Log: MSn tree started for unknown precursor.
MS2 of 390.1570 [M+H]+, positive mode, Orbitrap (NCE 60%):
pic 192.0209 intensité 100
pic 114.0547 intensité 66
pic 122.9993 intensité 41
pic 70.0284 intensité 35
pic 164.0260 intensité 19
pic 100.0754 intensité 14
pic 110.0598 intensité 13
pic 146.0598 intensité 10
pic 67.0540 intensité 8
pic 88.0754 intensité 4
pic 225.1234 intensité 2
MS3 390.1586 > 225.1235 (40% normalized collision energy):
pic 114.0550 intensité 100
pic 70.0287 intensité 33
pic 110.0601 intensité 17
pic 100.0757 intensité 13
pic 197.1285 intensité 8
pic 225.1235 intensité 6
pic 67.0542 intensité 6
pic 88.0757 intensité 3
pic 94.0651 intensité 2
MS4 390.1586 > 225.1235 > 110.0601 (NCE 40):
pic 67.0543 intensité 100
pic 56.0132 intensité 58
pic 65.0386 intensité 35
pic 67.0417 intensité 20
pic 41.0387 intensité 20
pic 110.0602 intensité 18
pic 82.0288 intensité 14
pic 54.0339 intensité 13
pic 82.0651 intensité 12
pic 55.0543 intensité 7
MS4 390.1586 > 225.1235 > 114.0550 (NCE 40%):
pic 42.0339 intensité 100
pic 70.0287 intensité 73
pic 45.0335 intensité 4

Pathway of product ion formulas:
C20H25ClN3O3+ -(C9H8ClN)-> C11H17N2O3+ -(C5H9NO2)-> C6H8NO+
C20H25ClN3O3+ -(C9H8ClN)-> C11H17N2O3+ -(C6H9NO)-> C5H8NO2+
Formula	C20H24ClN3O3
Smiles	Cn1c(C(=O)N2CCCC(C(=O)N3CCOCC3)C2)c(Cl)c2ccccc21
